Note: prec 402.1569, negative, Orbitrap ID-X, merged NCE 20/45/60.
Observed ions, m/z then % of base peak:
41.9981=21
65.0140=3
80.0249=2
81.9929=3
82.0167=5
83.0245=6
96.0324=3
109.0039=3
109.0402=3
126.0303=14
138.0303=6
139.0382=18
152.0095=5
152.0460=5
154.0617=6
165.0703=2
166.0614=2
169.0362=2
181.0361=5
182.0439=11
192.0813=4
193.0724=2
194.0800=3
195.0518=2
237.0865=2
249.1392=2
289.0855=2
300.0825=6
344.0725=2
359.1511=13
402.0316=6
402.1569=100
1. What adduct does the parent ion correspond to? [M-H]-
2. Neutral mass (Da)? 403.1644
3. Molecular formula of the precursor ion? C22H20N5O3-
4. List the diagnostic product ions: 41.9981 = cyanate
5. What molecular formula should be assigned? C22H21N5O3
6. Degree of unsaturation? 15
7. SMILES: Nc1c(C(=O)N2CCN(C3c4ccccc4-c4ccccc43)CC2)[nH]c(=O)[nH]c1=O
